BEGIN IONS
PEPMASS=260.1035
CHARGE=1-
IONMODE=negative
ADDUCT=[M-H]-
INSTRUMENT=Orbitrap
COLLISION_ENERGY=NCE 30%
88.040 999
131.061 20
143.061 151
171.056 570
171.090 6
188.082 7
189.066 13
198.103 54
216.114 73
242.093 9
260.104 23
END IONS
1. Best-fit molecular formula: C13H15N3O3
2. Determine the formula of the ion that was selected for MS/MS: C13H14N3O3-
3. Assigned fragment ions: 216.114 C12H14N3O-; 198.103 C12H12N3-; 171.056 C10H7N2O-; 143.061 C9H7N2-; 88.040 C3H6NO2-
4. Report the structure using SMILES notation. CC(NC(=O)CCc1nc2ccccc2[nH]1)C(=O)O
